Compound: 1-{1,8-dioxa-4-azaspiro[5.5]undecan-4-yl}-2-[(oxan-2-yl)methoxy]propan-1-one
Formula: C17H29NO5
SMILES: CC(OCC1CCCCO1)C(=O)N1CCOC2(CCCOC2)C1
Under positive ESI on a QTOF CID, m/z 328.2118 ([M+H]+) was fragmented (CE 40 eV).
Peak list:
- (97.0654; 100)
- (81.0708; 77)
- (184.1340; 74)
- (99.0812; 61)
- (79.0552; 29)
- (158.1180; 17)
- (114.0924; 9)
- (99.0454; 9)
- (230.1391; 9)
- (100.0768; 7)
- (74.0611; 6)
- (156.1025; 4)
Collision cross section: 177.6
